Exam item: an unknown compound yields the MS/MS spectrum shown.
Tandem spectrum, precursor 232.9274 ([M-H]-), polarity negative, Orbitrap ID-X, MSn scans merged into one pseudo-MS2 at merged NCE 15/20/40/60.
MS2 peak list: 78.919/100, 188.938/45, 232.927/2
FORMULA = C7H7BrO2S
SMILES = CCc1sc(C(=O)O)cc1Br
